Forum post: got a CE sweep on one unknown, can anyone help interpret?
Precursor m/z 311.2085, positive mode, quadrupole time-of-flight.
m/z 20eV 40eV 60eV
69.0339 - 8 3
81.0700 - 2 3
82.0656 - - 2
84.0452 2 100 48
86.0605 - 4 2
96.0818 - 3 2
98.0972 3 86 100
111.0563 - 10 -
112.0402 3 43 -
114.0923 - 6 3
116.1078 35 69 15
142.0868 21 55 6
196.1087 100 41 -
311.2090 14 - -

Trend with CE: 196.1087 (C9H14N3O2+) dominant early, 98.0972 (C6H12N+) dominant late.
1. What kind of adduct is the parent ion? [M+H]+
2. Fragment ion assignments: 196.1087 C9H14N3O2+; 142.0868 C7H12NO2+; 116.1078 C6H14NO+; 112.0402 C5H6NO2+; 111.0563 C5H7N2O+; 98.0972 C6H12N+; 84.0452 C4H6NO+
3. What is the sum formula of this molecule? C15H26N4O3
4. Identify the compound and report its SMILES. CC1CN(C(=O)NCCCc2nc(C(C)C)no2)CC(C)O1
5. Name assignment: 2,6-dimethyl-N-{3-[3-(propan-2-yl)-1,2,4-oxadiazol-5-yl]propyl}morpholine-4-carboxamide
